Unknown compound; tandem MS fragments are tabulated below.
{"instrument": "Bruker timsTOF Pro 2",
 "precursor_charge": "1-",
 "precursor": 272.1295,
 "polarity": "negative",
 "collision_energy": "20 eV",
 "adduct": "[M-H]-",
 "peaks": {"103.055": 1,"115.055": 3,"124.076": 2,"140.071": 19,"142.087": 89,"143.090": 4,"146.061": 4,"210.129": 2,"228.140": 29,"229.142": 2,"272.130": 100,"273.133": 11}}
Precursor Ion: C16H18NO3-
Formula: C16H19NO3
Rdbe: 8
Smiles: CC1CC(C(=O)O)CCN1C(=O)C1Cc2ccccc21
